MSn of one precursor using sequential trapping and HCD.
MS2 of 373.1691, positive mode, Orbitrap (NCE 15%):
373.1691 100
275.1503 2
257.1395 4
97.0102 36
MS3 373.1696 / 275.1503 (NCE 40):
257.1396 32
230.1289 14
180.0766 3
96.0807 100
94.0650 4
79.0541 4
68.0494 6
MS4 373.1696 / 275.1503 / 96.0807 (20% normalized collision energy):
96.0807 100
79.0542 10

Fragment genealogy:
C19H25N4O2S+, minus C5H6S gives C14H19N4O2+, minus C8H9N3O2 gives C6H10N+
Precursor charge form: [M+H]+. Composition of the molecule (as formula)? C19H24N4O2S. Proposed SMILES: O=C(NCC1CCN(Cc2cccs2)CC1)c1cc(=O)[nH]c(C2CC2)n1.
